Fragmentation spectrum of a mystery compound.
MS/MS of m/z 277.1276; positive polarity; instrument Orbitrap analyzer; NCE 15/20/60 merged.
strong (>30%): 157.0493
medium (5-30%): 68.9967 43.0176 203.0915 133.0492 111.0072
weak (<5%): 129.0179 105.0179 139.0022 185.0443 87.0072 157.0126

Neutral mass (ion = [M+H]+): 277.1276 - 1.0073 = 276.1203 Da.
We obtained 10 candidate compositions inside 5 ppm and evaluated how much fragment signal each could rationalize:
C12H20O7 -2.1 ppm, 93%
C13H21FO3S +2.8 ppm, 27%
C9H20F3N2O2P -4.1 ppm, 17%
C12H20O7 explains m/z 157.0493 as C7H9O4+, a fragment for which C13H21FO3S has no subformula.
The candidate C12H20O7 wins on explained fragment intensity; error -2.1 ppm, RDBE 3.
Annotated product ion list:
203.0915 C9H15O5+, loss of C3H6O2
157.0493 C7H9O4+, loss of C5H12O3
133.0492 C5H9O4+, loss of C7H12O3
129.0179 C5H5O4+, loss of C7H16O3
111.0072 C5H3O3+, loss of C7H18O4
68.9967 C3HO2+, loss of C9H20O5
43.0176 C2H3O+, loss of C10H18O6
Result: Triethyl | C12H20O7 | CCOC(=O)CC(O)(CC(=O)OCC)C(=O)OCC
